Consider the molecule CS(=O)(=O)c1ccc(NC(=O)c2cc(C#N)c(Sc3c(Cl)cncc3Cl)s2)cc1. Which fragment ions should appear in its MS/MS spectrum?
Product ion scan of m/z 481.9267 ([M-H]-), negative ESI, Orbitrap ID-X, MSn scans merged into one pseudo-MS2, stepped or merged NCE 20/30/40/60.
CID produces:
63.9623: 4% (O2S-)
74.0035: 14% (C5N-)
81.9755: 6%
105.9755: 35% (C5NS-)
137.9477: 48% (C5NS2-)
145.9569: 17% (C5H2Cl2N-)
177.9289: 47% (C5H2Cl2NS-)
196.0070: 4% (C8H6NO3S-)
284.9109: 100% (C10H3Cl2N2S2-)
328.9007: 2%
481.9244: 23% (C18H10Cl2N3O3S3-)
